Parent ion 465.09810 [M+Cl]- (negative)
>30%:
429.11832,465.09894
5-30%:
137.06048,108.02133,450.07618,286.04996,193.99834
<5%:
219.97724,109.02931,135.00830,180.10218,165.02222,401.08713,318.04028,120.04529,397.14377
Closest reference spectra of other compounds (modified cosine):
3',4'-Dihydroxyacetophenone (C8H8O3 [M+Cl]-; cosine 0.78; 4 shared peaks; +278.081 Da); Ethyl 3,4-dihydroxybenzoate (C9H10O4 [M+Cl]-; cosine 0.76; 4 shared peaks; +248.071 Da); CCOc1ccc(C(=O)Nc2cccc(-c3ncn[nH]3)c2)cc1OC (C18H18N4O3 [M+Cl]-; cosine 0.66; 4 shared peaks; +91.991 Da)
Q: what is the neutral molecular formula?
C20H22ClF3N2O3
Which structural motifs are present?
amide; tertiary amine; benzene ring; trifluoromethyl; aryl chloride
Output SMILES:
CCOc1cccc(OCCN(C)C)c1C(=O)Nc1ccc(Cl)c(C(F)(F)F)c1
Which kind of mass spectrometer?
Orbitrap ID-X, MSn scans merged into one pseudo-MS2
Energy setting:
NCE 15/20/40/60 merged
